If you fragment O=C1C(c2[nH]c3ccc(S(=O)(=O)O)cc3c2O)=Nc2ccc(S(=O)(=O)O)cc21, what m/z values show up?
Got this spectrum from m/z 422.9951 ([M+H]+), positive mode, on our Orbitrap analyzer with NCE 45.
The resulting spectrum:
**strong (> 30 %)** 44.0493; 56.0492; 74.0597; 81.0695; 101.0705; 342.0300 [C16H10N2O5S+]; 422.9952 [C16H11N2O8S2+]
